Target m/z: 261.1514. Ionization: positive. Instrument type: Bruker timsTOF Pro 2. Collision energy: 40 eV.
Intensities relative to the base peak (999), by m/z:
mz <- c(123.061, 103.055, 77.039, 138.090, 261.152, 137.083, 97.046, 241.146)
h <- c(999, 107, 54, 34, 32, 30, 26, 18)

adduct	[M+H]+
neutral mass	260.1437
precursor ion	C14H18FN4+
fragments	138.090 C6H10N4+, 123.061 C8H8F+, 103.055 C8H7+, 77.039 C6H5+
diagnostic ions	77.039 = phenyl
formula	C14H17FN4
rdbe	8
groups	aniline nitrogen, benzene ring, aryl fluoride
smiles	Cc1ccc(F)c(CNc2nnc3n2CCCC3)c1
